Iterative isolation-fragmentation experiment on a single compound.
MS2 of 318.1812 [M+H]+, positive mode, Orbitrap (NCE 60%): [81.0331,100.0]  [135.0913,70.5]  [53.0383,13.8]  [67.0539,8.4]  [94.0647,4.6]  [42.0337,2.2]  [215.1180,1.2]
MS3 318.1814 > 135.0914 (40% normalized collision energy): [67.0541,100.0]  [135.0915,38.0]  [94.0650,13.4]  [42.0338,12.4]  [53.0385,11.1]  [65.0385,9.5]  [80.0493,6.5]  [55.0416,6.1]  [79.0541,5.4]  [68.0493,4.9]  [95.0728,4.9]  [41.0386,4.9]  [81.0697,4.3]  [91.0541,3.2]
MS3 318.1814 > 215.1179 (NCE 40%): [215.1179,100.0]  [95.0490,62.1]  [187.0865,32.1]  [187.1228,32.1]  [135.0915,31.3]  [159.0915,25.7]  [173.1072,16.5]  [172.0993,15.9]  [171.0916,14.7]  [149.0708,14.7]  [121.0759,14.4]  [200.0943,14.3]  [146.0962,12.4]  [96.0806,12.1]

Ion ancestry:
C17H24N3O3+ -(C9H13NO3)-> C8H11N2+
C17H24N3O3+ -(C4H9NO2)-> C13H15N2O+
- Candidate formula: C17H23N3O3
- Give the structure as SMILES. c1ccoc1CN(Cc1nn(C)c2c1CCC2)C(=O)COCC
